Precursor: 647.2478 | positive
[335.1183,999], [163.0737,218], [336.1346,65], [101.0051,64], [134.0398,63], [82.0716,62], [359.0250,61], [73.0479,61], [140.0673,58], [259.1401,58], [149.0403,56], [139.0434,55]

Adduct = [2M+Na]+
Formula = C15H18F2N2O3
Groups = urea, benzene ring, pyrrolidine
Smiles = O=C(NCc1ccc2c(c1)OCCCO2)N1CCC(F)(F)C1
Instrument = Bruker timsTOF Pro 2
Collision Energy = 60 eV
Ccs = 237.2
